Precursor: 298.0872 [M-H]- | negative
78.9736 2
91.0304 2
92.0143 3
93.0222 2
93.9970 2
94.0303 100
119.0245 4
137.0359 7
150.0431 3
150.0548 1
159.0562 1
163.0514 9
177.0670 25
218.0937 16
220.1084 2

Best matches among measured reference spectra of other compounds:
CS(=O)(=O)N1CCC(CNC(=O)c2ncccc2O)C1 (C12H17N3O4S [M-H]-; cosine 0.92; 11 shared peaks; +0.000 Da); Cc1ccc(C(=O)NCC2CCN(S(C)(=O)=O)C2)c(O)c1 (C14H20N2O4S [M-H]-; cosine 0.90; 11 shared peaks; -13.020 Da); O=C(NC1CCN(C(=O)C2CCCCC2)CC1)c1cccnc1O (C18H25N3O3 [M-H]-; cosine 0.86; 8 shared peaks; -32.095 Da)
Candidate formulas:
C12H17N3O4S (+1.7 ppm), C10H19F2N3OS2 (+2.4 ppm), C11H19ClFNO5 (+3.0 ppm), C11H20F2NO2PS (+8.1 ppm); 44 CHNOPSFCl formulas within 10 ppm
Predicted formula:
C12H17N3O4S
Deduced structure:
CS(=O)(=O)N1CCC(CNC(=O)c2cccnc2O)C1
Name:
2-hydroxy-N-[(1-methanesulfonylpyrrolidin-3-yl)methyl]pyridine-3-carboxamide
Instrument:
Bruker timsTOF Pro 2
Collision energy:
60 eV
Collision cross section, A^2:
163.0
